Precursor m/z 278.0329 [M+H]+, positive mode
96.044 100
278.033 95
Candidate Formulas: C12H8ClN3O3 (+0.7 ppm), C7H13F2NO4S2 (+0.8 ppm), C8H6F3N5OS (+4.0 ppm), C10H7N5O3S (-4.8 ppm); 21 CHNOPSFCl formulas within 5 ppm
Formula: C12H8ClN3O3
Fragments: 96.044 C5H6NO+
Class: Benzenoids > Benzene and substituted derivatives > Benzoic acids and derivatives
Groups: amide, nitro, benzene ring, pyridine, aryl chloride
Smiles: O=C(Nc1ccncc1)c1cc([N+](=O)[O-])ccc1Cl
Instrument: Orbitrap ID-X
Collision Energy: NCE 20%
